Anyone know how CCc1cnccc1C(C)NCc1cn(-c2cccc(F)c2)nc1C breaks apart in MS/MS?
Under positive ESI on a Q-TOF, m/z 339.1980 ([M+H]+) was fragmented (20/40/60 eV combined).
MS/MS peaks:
{(339.199, 37);(232.125, 3);(189.083, 100);(148.056, 12);(135.093, 7);(134.097, 9);(128.049, 3);(122.097, 9);(122.041, 3);(121.045, 3);(118.065, 5);(108.081, 19);(107.073, 3);(106.065, 2);(101.039, 5);(95.029, 4);(93.057, 7)}
